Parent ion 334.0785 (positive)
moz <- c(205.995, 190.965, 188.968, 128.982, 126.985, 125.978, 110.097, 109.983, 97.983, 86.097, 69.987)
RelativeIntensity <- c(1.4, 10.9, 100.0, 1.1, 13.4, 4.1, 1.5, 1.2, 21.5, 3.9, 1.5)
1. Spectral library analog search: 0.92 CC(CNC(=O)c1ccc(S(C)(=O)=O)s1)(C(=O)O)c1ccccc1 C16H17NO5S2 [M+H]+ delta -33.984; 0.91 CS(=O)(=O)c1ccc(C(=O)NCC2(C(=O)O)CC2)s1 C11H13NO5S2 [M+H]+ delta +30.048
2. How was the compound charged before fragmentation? [M+H]+
3. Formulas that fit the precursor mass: C13H19NO5S2 (+2.3 ppm), C10H17F2NO7S (+5.5 ppm), C17H11N5OS (+8.4 ppm); 80 CHNOPSFCl formulas within 10 ppm
4. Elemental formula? C13H19NO5S2
5. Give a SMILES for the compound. CC(C)CN(CCC(=O)O)C(=O)c1ccc(S(C)(=O)=O)s1
6. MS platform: Bruker timsTOF Pro 2
7. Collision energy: 40 eV
8. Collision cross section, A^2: 176.7
